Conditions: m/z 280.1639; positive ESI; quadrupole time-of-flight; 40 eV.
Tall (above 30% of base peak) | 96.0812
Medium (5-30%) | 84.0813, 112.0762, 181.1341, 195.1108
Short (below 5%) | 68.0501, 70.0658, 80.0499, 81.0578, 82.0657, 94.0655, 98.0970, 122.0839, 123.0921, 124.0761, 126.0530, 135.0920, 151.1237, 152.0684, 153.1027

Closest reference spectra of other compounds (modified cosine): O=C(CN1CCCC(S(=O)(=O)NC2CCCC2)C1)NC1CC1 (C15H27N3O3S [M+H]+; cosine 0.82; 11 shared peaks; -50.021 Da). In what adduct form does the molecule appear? [M+H]+. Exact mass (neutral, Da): 279.1558. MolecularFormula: C12H20F3N3O. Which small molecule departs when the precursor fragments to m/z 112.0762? C6H11F3N2. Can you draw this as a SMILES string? O=C(CN1CCCC(NCC(F)(F)F)C1)NC1CC1.
